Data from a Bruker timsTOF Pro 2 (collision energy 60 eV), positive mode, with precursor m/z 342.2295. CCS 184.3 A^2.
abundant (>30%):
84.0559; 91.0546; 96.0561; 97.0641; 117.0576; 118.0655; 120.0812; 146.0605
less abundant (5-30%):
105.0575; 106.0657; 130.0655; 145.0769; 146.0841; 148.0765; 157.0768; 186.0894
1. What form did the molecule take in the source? [M+H]+
2. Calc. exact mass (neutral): 341.2216
3. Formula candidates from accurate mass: C19H27N5O (+1.9 ppm), C11H31N7O3S (+3.9 ppm), C13H32ClN5O3 (+8.4 ppm), C12H32N5O4P (+8.9 ppm); 18 CHNOPSFCl formulas within 10 ppm
4. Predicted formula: C19H27N5O
5. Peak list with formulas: 120.0812 C8H10N+; 118.0655 C8H8N+; 97.0641 C6H9O+
6. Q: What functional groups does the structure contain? amide; aniline nitrogen; benzene ring; piperidine
7. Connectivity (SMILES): Cc1ccc(C(=O)N2CC(C)CC(C)C2)cc1NCc1ncnn1C
